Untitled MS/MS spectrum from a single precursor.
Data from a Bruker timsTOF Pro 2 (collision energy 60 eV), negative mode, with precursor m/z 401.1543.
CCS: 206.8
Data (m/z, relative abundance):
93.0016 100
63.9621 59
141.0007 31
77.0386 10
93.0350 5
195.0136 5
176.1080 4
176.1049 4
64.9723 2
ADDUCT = [M-H]-
FORMULA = C21H26N2O4S
NAME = N-(butan-2-yl)-4-({[2-(ethanesulfonyl)phenyl]formamido}methyl)benzamide
SMILES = CCC(C)NC(=O)c1ccc(CNC(=O)c2ccccc2S(=O)(=O)CC)cc1
